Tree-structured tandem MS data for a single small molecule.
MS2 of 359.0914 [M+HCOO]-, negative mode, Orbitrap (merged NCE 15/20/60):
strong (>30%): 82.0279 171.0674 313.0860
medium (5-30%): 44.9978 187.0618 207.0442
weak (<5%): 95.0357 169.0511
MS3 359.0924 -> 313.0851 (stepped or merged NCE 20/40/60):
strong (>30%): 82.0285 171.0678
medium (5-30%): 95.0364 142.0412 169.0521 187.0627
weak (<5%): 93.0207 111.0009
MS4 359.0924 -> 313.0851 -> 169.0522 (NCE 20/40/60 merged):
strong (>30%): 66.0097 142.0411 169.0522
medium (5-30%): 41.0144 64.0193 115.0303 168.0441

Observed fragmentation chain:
C17H16ClN4O3- -(CH2O2)-> C16H14ClN4O- -(C7H9ClO)-> C9H5N4-
formula	C16H15ClN4O
smiles	Clc1cccc(COc2ccccc2CNc2ncn[nH]2)c1
